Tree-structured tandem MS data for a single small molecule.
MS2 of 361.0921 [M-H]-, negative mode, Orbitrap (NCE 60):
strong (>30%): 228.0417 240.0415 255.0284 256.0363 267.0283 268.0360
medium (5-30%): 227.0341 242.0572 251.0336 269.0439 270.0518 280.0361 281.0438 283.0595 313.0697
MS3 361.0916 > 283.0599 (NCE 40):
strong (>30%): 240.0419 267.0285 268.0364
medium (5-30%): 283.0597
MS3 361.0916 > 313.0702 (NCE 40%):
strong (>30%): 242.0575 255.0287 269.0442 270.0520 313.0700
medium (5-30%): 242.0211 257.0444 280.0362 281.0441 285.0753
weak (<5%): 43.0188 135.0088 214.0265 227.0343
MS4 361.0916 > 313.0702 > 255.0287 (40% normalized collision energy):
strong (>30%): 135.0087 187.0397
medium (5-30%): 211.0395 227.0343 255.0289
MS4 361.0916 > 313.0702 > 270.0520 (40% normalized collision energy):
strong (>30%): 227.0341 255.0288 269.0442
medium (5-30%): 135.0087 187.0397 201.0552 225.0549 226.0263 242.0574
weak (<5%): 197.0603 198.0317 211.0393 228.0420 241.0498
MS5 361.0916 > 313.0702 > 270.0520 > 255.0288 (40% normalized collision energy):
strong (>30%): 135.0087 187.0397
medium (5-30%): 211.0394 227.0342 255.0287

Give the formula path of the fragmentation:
C18H17O8- -(C2H6O3)-> C16H11O5-
C18H17O8- -(CH4O2)-> C17H13O6- -(C3H6O)-> C14H7O5-
C18H17O8- -(CH4O2)-> C17H13O6- -(C2H3O)-> C15H10O5- -(CH3)-> C14H7O5-
formula	C18H18O8
name	Secosterigmatocystin
smiles	COc1cc(O)c(C(CO)C(O)CO)c2oc3cccc(O)c3c(=O)c12
